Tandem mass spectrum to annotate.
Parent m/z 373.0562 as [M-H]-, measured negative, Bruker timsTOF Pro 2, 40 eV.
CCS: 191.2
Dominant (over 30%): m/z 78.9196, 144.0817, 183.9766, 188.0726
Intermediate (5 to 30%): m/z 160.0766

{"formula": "C18H19BrN2O2", "smiles": "Cc1ccc(C(=O)NCC(=O)Nc2ccc(Br)c(C)c2)cc1C"}
